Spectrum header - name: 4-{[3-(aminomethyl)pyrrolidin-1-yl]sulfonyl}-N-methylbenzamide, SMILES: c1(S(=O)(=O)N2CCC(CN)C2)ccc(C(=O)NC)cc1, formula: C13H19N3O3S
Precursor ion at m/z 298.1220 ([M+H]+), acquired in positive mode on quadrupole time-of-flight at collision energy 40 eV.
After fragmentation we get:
70.0662 [30];
75.0232 [51];
79.0545 [32];
80.0499 [22];
82.0653 [121];
83.0730 [82];
103.0182 [669];
105.0344 [134];
106.0658 [264];
134.0606 [999];
198.0228 [186];
203.1189 [439];
227.0509 [20];
267.0809 [42]
CCS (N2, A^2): 171.5
